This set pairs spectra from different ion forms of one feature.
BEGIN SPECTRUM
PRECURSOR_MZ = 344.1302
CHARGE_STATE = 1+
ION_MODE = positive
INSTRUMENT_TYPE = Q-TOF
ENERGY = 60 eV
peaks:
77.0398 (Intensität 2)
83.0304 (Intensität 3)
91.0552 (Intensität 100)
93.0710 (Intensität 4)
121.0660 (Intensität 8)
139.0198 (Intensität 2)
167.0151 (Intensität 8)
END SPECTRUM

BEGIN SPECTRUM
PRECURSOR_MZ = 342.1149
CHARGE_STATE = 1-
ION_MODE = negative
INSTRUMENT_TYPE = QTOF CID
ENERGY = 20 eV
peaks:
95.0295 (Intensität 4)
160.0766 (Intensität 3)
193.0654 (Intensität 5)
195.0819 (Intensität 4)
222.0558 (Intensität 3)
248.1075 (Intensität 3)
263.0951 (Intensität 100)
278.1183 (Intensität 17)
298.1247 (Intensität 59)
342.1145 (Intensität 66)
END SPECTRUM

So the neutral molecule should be 343.1229 from 344.1302 as [M+H]+, 343.1222 from 342.1149 as [M-H]-.
1. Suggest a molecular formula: C19H18FNO4
2. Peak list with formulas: from the [M+H]+ precursor, 167.0151 C8H4FO3+
3. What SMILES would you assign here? COc1ccccc1CN(C(=O)c1ccc(C(=O)O)cc1F)C1CC1
4. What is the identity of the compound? 4-{cyclopropyl[(2-methoxyphenyl)methyl]carbamoyl}-3-fluorobenzoic acid
